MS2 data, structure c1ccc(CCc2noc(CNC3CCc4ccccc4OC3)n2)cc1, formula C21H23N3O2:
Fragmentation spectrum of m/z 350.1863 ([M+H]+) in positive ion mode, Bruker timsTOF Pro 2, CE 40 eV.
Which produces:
(176.1078,1000) <C11H14NO+>|(145.0655,474) <C10H9O+>|(91.0548,354) <C7H7+>|(117.0707,267) <C9H9+>|(130.0657,152) <C9H8N+>|(119.0860,90) <C9H11+>|(161.0841,89) <C10H11NO+>|(127.0553,83) <C10H7+>|(107.0496,76) <C7H7O+>|(106.0659,61) <C7H8N+>|(115.0550,50) <C9H7+>|(132.0576,25) <C7H6N3+>|(129.0708,24) <C10H9+>
CCS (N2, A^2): 182.3
